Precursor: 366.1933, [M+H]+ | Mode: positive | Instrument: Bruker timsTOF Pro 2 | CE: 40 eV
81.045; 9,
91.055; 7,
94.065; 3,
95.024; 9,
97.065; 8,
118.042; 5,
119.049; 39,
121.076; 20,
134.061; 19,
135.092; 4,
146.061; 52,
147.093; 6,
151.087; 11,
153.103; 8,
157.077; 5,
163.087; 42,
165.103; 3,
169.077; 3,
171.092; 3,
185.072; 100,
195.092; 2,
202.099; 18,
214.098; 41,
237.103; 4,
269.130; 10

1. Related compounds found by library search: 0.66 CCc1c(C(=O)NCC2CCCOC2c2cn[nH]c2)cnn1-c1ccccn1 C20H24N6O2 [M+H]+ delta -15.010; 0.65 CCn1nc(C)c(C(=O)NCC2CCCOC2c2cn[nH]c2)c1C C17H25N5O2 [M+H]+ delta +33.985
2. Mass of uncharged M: 365.1852
3. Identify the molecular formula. C20H23N5O2
4. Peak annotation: 185.072 C11H9N2O+, 163.087 C9H11N2O+, 146.061 C9H8NO+
5. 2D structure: O=C(NCC1CCCOC1c1cn[nH]c1)c1cccc(Cn2ccnc2)c1
